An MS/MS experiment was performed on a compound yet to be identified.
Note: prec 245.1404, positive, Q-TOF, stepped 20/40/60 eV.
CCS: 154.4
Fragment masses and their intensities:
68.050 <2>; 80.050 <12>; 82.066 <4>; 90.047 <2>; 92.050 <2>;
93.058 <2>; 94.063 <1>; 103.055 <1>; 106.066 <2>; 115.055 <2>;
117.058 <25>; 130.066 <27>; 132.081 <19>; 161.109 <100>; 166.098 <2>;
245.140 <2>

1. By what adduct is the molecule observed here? [M+H]+
2. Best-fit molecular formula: C13H16N4O
3. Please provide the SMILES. Cc1noc(CN2CCCC2c2cccnc2)n1
